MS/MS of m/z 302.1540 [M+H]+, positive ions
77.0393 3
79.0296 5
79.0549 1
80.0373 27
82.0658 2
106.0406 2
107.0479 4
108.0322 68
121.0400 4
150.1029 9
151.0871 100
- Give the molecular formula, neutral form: C13H23N3O3S
- 2D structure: CCS(=O)(=O)CC(C)NC(=O)c1cc(CC(C)C)n[nH]1
- Instrument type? Bruker timsTOF Pro 2
- CE: 60 eV
- Collision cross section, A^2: 172.2
